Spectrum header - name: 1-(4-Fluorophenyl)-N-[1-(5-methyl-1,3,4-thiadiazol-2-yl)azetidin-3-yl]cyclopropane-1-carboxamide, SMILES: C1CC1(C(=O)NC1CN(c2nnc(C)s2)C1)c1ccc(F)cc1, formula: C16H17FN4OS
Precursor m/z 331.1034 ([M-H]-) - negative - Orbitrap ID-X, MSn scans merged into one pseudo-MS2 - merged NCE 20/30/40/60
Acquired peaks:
strong (>30%): 331.104 [C16H16FN4OS-] 99.002 [C3H3N2S-] 57.975
medium (5-30%): 94.041 167.040 [C6H7N4S-] 195.034 [C7H7N4OS-] 67.030 [C3H3N2-] 41.998 [CNO-]
